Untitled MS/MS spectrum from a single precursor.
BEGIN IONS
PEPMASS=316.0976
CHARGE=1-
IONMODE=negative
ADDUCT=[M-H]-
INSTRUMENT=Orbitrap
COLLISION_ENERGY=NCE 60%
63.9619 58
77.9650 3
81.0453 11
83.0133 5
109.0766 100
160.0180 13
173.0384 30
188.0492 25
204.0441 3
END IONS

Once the [M-H]- adduct is accounted for, M = 316.0976 + 1.0073 = 317.1049 Da.
Against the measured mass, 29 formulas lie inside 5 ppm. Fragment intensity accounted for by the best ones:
C12H19N3O5S +1.1 ppm, 100%
C10H21F2N3O2S2 +1.7 ppm, 100%
C9H20FN3O6S -2.5 ppm, 100%
C13H21ClN3O2P -3.5 ppm, 74%
C9H17F2N3O7 +4.5 ppm, 75%
Parsimony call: C12H19N3O5S (+1.1 ppm, RDBE 5) beats C10H21F2N3O2S2, which covers the fragments equally but needs more heteroatom kinds.
Formulas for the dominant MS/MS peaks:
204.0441 C6H10N3O3S-, loss of C6H8O2
188.0492 C6H10N3O2S-, loss of C6H8O3
173.0384 C6H9N2O2S-, loss of C6H9NO3
160.0180 C4H6N3O2S-, loss of C8H12O3
109.0766 C6H9N2-, loss of C6H9NO5S
83.0133 C4H3O2-, loss of C8H15N3O3S
81.0453 C4H5N2-, loss of C8H13NO5S
63.9619 O2S-, loss of C12H18N3O3
Structural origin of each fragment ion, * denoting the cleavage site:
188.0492 *N(*)S(=O)(=O)c1cn(CC)c(C)n1
173.0384 *S(=O)(=O)c1cn(CC)c(C)n1
109.0766 *c1cn(CC)c(C)n1
83.0133 *CC(*)CC(=O)O
Result: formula C12H19N3O5S, SMILES CCn1cc(S(=O)(=O)N2CCOC(CC(=O)O)C2)nc1C
